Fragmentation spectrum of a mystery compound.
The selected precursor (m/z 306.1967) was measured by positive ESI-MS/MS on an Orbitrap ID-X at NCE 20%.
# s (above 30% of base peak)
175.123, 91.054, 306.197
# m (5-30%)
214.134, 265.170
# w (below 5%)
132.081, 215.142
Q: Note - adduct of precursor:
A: [M+H]+
Q: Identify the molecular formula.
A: C20H23N3
Q: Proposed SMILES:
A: N#CCC1CN(Cc2ccccc2)CCN1Cc1ccccc1
